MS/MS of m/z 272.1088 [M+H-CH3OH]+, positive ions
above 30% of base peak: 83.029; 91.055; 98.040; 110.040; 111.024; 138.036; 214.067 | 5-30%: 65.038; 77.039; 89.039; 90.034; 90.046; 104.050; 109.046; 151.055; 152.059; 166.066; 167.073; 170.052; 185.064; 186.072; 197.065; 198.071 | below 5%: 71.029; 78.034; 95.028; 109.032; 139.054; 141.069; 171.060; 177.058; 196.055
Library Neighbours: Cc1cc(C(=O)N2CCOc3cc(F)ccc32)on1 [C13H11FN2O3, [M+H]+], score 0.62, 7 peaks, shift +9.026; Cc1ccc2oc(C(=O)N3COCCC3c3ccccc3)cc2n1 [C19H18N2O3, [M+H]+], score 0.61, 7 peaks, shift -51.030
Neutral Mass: 303.1271
Formula: C17H18FNO3
Groups: amide; methoxy; benzene ring; aryl fluoride
Smiles: CCOc1ccc(F)cc1NC(=O)C(OC)c1ccccc1
Instrument: Bruker timsTOF Pro 2
Collision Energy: 60 eV
Ccs: 160.0
